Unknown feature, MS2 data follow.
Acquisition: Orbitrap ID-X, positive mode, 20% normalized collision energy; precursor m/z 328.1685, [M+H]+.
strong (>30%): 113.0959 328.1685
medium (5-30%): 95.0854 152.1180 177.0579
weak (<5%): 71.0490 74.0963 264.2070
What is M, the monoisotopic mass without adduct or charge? 327.1617
Fragment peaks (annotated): 177.0579 C7H13O3S+, 152.1180 C8H14N3+, 113.0959 C7H13O+, 95.0854 C7H11+, 71.0490 C4H7O+
Calculated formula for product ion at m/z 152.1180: C8H14N3+
Name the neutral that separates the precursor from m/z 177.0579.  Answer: C8H13N3
Which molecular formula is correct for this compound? C15H25N3O3S
What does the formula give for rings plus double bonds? 5
Substructures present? sulfonamide, piperidine, pyrazole
Predicted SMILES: O=S(=O)(CCC1CCCOC1)N1CCCC(c2ccn[nH]2)C1
